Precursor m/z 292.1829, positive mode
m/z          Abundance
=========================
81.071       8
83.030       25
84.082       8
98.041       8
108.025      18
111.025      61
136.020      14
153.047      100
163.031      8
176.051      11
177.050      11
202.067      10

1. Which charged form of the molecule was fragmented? [M+H]+
2. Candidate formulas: C18H26ClN (+0.8 ppm), C16H22FN3O (+3.2 ppm), C11H25N5O2S (+9.4 ppm); 11 CHNOPSFCl formulas within 10 ppm
3. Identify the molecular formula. C16H22FN3O
4. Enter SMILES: N(c1nc2cc(F)ccc2o1)C1CC(C)(C)NC(C)(C)C1
5. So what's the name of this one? 5-fluoro-N-(2,2,6,6-tetramethylpiperidin-4-yl)-1,3-benzoxazol-2-amine
6. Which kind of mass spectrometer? Bruker timsTOF Pro 2
7. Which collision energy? 60 eV
8. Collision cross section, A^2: 166.4
